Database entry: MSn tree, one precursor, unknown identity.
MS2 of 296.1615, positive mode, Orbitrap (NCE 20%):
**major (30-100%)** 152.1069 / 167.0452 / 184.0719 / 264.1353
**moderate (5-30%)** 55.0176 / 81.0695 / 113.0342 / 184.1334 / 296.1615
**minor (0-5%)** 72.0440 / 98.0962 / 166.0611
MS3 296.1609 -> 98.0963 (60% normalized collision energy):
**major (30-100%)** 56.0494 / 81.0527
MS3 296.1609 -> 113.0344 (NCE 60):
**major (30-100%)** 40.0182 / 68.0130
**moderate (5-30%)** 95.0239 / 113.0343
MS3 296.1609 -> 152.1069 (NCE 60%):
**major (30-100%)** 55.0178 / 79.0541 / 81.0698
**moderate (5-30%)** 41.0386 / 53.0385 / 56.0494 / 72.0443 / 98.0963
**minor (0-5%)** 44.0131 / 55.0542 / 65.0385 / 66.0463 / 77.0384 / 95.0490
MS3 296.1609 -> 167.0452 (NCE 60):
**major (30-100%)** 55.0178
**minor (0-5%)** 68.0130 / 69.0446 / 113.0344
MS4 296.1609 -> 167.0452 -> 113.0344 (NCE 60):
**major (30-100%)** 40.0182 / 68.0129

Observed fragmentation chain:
C14H22N3O4+ -(C8H10N2O4)-> C6H12N+
C14H22N3O4+ -(C10H17NO2)-> C4H5N2O2+
C14H22N3O4+ -(C5H8N2O3)-> C9H14NO+
C14H22N3O4+ -(C7H15NO)-> C7H7N2O3+ -(C3H2O)-> C4H5N2O2+
{"adduct": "[M+H]+", "formula": "C14H21N3O4", "smiles": "COC1CCCC(NC(=O)CCn2cc[nH]c(=O)c2=O)C1"}
